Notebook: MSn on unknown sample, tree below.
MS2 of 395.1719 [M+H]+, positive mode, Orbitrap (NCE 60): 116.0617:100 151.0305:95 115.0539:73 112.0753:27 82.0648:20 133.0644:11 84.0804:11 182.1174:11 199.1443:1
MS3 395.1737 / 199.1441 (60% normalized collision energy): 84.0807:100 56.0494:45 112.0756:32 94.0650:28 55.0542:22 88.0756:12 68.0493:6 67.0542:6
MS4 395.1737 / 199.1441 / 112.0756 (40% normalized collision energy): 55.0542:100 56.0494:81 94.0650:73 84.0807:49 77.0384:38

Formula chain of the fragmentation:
C20H28ClN2O4+, minus C10H9ClO2 gives C10H19N2O2+, minus C4H9NO gives C6H10NO+
Formula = C20H27ClN2O4
Smiles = CCC(O)(C(=O)N1CCC(C(=O)N2CCOCC2)CC1)c1cccc(Cl)c1
